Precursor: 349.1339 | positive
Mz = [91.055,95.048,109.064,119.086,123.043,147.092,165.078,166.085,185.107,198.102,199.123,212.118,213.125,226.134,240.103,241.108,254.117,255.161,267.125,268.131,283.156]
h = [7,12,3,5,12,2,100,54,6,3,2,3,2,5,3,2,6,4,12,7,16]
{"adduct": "[M+H]+", "neutral_mass": "348.1256", "candidate_formulas": "C9H26ClN6O2PS (+0.6 ppm), C16H20N4O3S (+2.9 ppm), C11H26FN2O5PS (-5.1 ppm); 87 CHNOPSFCl formulas within 10 ppm", "formula": "C16H20N4O3S", "smiles": "CCCc1ccc(S(=O)(=O)Nc2cc3n(n2)CCN(C)C3=O)cc1", "instrument": "Bruker timsTOF Pro 2", "collision_energy": "40 eV", "ccs": "189.2"}
